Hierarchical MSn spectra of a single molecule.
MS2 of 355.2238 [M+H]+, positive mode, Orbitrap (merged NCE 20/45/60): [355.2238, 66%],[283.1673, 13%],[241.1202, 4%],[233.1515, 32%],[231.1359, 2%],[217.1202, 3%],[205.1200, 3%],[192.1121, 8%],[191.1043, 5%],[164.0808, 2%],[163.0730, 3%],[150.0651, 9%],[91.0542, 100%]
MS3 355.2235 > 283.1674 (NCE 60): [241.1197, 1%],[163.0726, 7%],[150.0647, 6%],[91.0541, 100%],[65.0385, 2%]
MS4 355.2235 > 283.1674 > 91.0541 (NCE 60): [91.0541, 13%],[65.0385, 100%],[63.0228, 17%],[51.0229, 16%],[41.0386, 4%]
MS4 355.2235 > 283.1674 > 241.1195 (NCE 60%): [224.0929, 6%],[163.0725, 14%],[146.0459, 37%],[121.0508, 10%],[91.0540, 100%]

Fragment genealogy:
C19H27N6O+ -(C4H8O)-> C15H19N6+ -(C8H12N6)-> C7H7+
C19H27N6O+ -(C4H8O)-> C15H19N6+ -(C3H6)-> C12H13N6+
Q: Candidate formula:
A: C19H26N6O
Q: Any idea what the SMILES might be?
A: CCCn1cnc2c(NCc3ccccc3)nc(NC(CC)CO)nc21
Q: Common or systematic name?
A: Ca2+ channel agonist 1
